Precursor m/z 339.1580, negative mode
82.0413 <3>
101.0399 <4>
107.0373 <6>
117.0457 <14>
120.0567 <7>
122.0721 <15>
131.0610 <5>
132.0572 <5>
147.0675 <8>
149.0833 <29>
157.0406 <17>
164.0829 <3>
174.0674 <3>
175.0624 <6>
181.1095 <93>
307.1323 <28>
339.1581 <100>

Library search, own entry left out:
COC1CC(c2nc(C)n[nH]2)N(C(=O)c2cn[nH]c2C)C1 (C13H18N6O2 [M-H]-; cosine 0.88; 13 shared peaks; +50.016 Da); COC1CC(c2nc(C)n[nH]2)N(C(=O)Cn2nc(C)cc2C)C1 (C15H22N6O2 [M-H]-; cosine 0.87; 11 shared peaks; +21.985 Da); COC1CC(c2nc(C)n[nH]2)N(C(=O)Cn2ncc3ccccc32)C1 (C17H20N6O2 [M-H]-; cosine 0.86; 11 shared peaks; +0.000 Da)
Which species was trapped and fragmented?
[M-H]-
Which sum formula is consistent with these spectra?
C17H20N6O2
Losses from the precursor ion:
CH4O (methanol) to 307.1323
Any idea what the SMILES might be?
COC1CC(c2nc(C)n[nH]2)N(C(=O)Cn2cc3ccccc3n2)C1
Instrument:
Bruker timsTOF Pro 2
Collision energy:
stepped 20/40/60 eV
CCS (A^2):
185.8
